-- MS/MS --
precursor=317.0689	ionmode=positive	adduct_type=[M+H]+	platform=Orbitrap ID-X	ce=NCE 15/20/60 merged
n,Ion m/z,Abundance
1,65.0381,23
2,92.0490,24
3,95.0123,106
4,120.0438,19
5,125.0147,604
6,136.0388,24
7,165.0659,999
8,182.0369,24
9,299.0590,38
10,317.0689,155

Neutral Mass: 316.0615
Precursor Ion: C16H14ClN2O3+
Fragments: 299.0590 C16H12ClN2O2+, 165.0659 C8H9N2O2+, 125.0147 C7H6Cl+
Neutral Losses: H2O (water) to 299.0590
Formula: C16H13ClN2O3
Groups: amide; benzene ring; furan; aryl chloride
Smiles: O=C(Cc1ccccc1Cl)NCc1cc(-c2ccco2)on1
